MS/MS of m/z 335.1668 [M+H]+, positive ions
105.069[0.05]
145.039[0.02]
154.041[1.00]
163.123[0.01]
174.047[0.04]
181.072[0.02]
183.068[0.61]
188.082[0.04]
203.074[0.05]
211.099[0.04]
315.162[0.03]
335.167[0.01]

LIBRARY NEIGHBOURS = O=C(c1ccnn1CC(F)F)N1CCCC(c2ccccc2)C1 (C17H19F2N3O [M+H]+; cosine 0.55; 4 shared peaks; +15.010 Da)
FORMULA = C17H20F2N4O
NEUTRAL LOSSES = FH (hydrogen fluoride) to 315.162
SMILES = Cn1ncc(NC(=O)N2CC(C)(C)C2c2ccccc2)c1C(F)F
INSTRUMENT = Orbitrap ID-X
COLLISION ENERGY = 20% (normalized)
